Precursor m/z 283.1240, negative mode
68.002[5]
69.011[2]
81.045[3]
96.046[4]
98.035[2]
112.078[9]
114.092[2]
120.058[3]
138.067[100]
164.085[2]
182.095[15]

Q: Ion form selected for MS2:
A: [M-H]-
Q: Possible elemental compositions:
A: C20H16N2 (-0.3 ppm), C12H20N4O2S (+2.0 ppm), C14H18F2N2O2 (-8.3 ppm); 24 CHNOPSFCl formulas within 10 ppm
Q: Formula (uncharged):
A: C12H20N4O2S
Q: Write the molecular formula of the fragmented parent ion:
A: C12H19N4O2S-
Q: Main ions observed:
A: 112.078 C6H10NO-; 96.046 C5H6NO-; 81.045 C4H5N2-
Q: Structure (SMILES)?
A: CC(C)c1nsc(NC(=O)N(C)CC2CC(O)C2)n1
Q: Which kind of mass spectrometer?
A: Bruker timsTOF Pro 2
Q: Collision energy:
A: 60 eV
Q: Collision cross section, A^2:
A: 170.2
